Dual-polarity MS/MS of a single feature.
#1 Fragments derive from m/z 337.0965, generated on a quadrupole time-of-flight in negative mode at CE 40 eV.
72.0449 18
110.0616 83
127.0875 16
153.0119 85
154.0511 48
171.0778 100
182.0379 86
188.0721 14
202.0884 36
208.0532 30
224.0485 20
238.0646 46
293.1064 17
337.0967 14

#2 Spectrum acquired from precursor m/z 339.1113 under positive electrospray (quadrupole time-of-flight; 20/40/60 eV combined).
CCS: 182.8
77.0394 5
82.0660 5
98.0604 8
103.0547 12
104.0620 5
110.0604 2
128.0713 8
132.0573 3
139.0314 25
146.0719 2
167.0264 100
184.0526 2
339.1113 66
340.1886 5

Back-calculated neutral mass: 338.1038 from 337.0965 as [M-H]-, 338.1040 from 339.1113 as [M+H]+.
1. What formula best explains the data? C16H19ClN2O4
2. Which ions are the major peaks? from the [M+H]+ precursor, 167.0264 C9H8ClO+, 139.0314 C8H8Cl+, 128.0713 C6H10NO2+, 103.0547 C8H7+, 98.0604 C5H8NO+
3. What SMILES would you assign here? O=C(NCc1cc(Cl)cc2c1OCC2)C1CCC(C(=O)O)NC1
